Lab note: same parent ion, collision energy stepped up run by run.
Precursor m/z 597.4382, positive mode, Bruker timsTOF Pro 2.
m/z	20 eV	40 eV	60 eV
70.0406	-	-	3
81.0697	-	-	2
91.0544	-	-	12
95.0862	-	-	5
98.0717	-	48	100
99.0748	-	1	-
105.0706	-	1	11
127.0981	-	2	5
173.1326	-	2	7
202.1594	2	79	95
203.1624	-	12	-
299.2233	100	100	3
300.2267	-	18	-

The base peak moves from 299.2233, C18H27N4+, at the lowest energy to 98.0717, C4H8N3+, at the highest.
adduct	[2M+H]+
fragments	299.2233 C18H27N4+; 202.1594 C14H20N+; 105.0706 C8H9+; 98.0717 C4H8N3+; 91.0544 C7H7+
formula	C18H26N4
smiles	CCn1cnnc1CNC1CCC(C)(c2ccccc2)CC1
